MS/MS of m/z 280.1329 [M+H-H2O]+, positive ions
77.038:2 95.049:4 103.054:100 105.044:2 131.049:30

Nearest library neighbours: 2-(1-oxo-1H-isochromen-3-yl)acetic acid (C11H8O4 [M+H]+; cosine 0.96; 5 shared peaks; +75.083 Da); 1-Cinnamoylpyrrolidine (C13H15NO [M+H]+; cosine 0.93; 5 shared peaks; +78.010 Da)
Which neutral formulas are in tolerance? C16H21F2NS (-0.3 ppm), C18H19NO3 (-1.0 ppm), C10H23N3O5S (+1.2 ppm), C11H25ClN3O2P (-3.7 ppm), C13H22F3NOS (-4.1 ppm); 16 CHNOPSFCl formulas within 5 ppm
Proposed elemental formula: C18H19NO3
Assign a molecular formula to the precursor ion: C18H18NO2+
Top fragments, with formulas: 131.049 C9H7O+; 103.054 C8H7+; 95.049 C6H7O+
Characteristic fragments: 77.038 = phenyl
Based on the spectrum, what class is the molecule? Cinnamic acids and derivatives / Cinnamic acid amides
Candidate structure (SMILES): COc1ccc(C(O)CNC(=O)C=Cc2ccccc2)cc1
Substance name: (-)-aegeline
Occurs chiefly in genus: Aegle
Which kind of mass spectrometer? Orbitrap ID-X
Which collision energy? 60% (normalized)
